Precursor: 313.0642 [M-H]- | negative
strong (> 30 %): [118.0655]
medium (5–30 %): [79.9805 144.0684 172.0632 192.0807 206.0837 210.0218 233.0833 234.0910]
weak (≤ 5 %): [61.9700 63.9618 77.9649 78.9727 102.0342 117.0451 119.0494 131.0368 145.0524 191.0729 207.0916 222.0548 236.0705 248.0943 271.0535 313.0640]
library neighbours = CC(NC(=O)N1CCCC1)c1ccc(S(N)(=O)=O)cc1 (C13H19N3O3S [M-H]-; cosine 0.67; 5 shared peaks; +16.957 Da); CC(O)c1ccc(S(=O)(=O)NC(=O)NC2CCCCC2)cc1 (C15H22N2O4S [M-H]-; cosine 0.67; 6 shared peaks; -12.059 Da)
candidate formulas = C11H21Cl2N2O2P (-0.9 ppm), C17H15O4P (+2.2 ppm), C16H14N2O3S (-3.3 ppm), C9H19N2O6PS (+4.2 ppm), C12H16ClN4O2P (+4.9 ppm); 35 CHNOPSFCl formulas within 5 ppm
formula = C16H14N2O3S
fragments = 192.0807 C14H10N-, 118.0655 C8H8N-, 79.9805 H2NO2S-
groups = sulfonamide, benzene ring
smiles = Cc1onc(-c2ccccc2)c1-c1ccc(S(N)(=O)=O)cc1
name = Valdecoxib
instrument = Orbitrap ID-X
collision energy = 45% (normalized)
